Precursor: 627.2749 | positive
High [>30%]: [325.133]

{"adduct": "[2M+Na]+", "formula": "C17H19FN2O2", "instrument": "Bruker timsTOF Pro 2", "collision_energy": "20 eV", "ccs": "238.4"}
